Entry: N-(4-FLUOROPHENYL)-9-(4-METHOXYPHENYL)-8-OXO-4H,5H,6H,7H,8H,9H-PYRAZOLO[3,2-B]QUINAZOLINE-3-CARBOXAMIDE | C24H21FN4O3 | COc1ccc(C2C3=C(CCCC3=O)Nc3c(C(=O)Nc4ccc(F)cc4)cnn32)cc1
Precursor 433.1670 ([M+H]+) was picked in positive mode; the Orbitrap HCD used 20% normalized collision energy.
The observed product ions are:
- > 30 %: 232.0715
- 5–30 %: 214.0611 [C11H8N3O2+]; 325.1093 [C17H14FN4O2+]; 433.1667 [C24H22FN4O3+]
